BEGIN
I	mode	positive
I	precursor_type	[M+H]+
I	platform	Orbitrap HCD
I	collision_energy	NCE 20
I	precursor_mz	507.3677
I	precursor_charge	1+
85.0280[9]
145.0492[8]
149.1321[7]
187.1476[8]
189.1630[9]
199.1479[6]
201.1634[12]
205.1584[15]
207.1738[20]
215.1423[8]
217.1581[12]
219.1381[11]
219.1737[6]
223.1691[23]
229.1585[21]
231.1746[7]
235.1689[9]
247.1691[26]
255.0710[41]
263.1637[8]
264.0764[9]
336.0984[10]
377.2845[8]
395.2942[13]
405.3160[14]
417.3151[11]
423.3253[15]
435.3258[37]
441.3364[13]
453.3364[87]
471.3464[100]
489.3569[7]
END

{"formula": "C30H50O6", "smiles": "CC1(C)CC2C3=CCC4C5(C)CCC(O)C(C)(CO)C5CCC4(C)C3(C)CC(O)C2(CO)C(O)C1O"}
